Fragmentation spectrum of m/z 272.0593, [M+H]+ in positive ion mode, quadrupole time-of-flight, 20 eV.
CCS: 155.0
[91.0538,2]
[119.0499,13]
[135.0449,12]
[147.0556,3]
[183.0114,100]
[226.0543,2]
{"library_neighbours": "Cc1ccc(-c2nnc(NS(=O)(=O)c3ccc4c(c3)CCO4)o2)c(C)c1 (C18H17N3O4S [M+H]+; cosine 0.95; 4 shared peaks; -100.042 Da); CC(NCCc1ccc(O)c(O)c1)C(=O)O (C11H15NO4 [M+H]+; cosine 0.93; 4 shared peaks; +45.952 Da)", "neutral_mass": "271.0514", "formula": "C11H13NO5S", "fragments": "183.0114 C8H7O3S+, 119.0499 C8H7O+", "diagnostic_ions": "91.0538 = benzyl/tropylium", "smiles": "CN(CC(=O)O)S(=O)(=O)c1ccc2c(c1)CCO2", "name": "2-(N-methyl-2,3-dihydro-1-benzofuran-5-sulfonamido)acetic acid"}
